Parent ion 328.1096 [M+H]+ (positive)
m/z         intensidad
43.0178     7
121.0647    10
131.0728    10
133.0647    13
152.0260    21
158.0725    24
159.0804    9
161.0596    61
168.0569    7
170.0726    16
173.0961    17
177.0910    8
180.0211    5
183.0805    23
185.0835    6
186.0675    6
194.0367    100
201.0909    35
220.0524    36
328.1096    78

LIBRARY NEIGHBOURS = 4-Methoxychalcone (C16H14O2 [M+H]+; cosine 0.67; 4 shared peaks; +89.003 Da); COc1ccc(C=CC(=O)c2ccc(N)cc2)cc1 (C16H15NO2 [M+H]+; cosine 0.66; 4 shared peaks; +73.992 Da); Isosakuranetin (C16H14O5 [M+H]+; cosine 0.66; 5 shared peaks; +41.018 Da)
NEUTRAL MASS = 327.1026
FORMULA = C19H18ClNO2
FRAGMENTS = 220.0524 C12H11ClNO+; 194.0367 C10H9ClNO+; 161.0596 C10H9O2+
RDBE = 11
SMILES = COc1ccc(C2CC(=O)C=C(Nc3ccc(Cl)cc3)C2)cc1
INSTRUMENT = Orbitrap ID-X
COLLISION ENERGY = NCE 45
